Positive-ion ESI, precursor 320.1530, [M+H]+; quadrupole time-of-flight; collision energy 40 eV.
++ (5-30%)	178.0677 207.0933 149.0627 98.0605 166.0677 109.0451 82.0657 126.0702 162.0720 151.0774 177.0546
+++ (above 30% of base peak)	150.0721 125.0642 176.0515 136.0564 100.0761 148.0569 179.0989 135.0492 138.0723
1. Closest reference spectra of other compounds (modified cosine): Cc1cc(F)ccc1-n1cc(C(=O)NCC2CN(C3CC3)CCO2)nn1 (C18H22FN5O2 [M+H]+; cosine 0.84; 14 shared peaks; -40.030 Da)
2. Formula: C15H18FN5O2
3. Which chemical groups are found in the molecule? amide, secondary amine, benzene ring, morpholine, aryl fluoride
4. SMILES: c1(F)ccc(-n2cc(C(=O)NCC3CNCCO3)nn2)c(C)c1
